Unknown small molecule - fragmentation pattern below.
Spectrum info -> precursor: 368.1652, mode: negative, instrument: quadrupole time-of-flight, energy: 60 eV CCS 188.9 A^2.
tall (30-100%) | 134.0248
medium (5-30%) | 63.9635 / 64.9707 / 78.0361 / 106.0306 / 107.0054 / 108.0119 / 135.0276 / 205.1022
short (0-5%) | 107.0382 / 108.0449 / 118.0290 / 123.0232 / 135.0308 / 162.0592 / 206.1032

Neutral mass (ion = [M-H]-): 368.1652 + 1.0073 = 369.1725 Da.
The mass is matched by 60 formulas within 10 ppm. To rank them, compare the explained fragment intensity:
C17H27N3O4S +0.7 ppm, 93%
C15H21F2N7O2 0.0 ppm, 84%
C15H24FN7OS -6.0 ppm, 84%
The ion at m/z 63.9635 discriminates the candidates: C17H27N3O4S gives O2S-, while C15H21F2N7O2 offers no subformula.
The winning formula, C17H27N3O4S, shows a +0.7 ppm deviation and RDBE 6.
Main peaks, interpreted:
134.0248 C7H4NO2-, loss of C10H22N2O2S
107.0054 C2H5NO2S-, loss of C15H21N2O2
106.0306 C6H4NO-, loss of C11H22N2O3S
78.0361 C5H4N-, loss of C12H22N2O4S
63.9635 O2S-, loss of C17H26N3O2
Bond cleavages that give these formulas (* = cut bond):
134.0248 *Oc1ccc(NC(*)=O)cc1
107.0054 *N(CC)S(*)(=O)=O
106.0306 *Nc1ccc(O*)cc1
Conclusion: 2-[(azepane-1-sulfonyl)(ethyl)amino]-N-(4-methoxyphenyl)acetamide, C17H27N3O4S, CCN(CC(=O)Nc1ccc(OC)cc1)S(=O)(=O)N1CCCCCC1.
